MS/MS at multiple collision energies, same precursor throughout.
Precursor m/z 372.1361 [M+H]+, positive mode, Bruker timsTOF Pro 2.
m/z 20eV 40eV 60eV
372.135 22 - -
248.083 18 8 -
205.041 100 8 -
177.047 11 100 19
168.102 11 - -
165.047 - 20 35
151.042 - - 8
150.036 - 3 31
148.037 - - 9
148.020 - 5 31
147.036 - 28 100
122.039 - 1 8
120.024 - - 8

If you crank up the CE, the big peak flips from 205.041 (C10H6FN2O2+) to 147.036 (C8H4FN2+).
Determine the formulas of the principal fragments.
248.083 C12H11FN3O2+; 205.041 C10H6FN2O2+; 177.047 C9H6FN2O+; 168.102 C9H14NO2+; 165.047 C8H6FN2O+; 148.020 C8H3FNO+; 147.036 C8H4FN2+
Proposed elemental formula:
C19H18FN3O4
Structure, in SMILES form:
COc1ccccc1OCCNC(=O)Cn1cnc2cc(F)ccc2c1=O
